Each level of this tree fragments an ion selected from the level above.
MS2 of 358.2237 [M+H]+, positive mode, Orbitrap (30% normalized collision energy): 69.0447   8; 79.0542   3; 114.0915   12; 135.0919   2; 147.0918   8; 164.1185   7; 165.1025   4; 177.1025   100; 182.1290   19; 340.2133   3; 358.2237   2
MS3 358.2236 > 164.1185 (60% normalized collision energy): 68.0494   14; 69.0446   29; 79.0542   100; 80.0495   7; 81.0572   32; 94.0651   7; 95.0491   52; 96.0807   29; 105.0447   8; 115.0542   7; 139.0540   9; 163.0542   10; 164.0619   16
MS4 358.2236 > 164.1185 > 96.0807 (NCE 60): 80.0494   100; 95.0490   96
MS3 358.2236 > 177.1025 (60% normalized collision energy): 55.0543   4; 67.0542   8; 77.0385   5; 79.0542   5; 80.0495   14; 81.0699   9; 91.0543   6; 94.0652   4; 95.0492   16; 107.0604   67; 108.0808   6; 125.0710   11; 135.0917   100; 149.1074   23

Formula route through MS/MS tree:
C19H28N5O2+ -(C10H14N2O2)-> C9H14N3+ -(C3H4N2)-> C6H10N+
C19H28N5O2+ -(C9H15N3O)-> C10H13N2O+
- Which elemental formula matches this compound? C19H27N5O2
- 2D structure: C(=O)(CCc1n[nH]c2c1CCCC2)NC1CC(Cn2cccn2)CC1O
